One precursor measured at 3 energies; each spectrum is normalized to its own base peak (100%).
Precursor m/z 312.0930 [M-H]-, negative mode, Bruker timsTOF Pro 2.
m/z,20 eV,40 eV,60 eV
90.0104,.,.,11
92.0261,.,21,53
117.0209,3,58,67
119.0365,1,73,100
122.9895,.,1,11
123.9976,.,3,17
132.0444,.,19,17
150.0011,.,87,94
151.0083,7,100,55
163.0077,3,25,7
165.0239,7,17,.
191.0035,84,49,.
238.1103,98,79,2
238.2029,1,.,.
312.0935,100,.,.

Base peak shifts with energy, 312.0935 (C15H14N5OS-) first, then 119.0365 (C5H3N4-) at the top of the ramp.
Q: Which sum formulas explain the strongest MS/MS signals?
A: 191.0035 C7H3N4OS-, 165.0239 C6H5N4S-, 163.0077 C6H3N4S-, 151.0083 C5H3N4S-, 132.0444 C8H6NO-, 119.0365 C5H3N4-, 117.0209 C5HN4-
Q: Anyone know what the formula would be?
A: C15H15N5OS
Q: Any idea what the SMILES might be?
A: Cc1cc(C)cc(NC(=O)CSc2ncnc3nc[nH]c23)c1
